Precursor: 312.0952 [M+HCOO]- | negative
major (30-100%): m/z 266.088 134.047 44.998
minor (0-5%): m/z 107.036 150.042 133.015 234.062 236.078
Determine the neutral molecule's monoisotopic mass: 267.0968. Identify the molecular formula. C10H13N5O4. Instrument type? Orbitrap ID-X. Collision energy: merged NCE 15/20/60.
